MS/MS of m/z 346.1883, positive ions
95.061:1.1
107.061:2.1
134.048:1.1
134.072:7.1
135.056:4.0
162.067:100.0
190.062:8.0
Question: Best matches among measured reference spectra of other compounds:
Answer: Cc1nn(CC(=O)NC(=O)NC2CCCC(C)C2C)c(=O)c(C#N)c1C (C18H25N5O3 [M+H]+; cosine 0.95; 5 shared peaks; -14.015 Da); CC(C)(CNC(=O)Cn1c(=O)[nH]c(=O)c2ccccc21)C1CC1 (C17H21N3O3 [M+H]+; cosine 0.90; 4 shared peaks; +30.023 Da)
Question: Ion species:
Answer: [M+H]+
Question: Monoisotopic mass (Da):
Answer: 345.1801
Question: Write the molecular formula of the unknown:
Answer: C17H23N5O3
Question: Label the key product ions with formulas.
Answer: 190.062 C9H8N3O2+, 162.067 C8H8N3O+, 135.056 C7H7N2O+, 134.072 C7H8N3+
Question: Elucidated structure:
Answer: Cc1nn(CC(=O)NC(=O)NC2CCCCC2C)c(=O)c(C#N)c1C
Question: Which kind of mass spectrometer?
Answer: Bruker timsTOF Pro 2
Question: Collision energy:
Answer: 40 eV
Question: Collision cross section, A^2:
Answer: 181.1
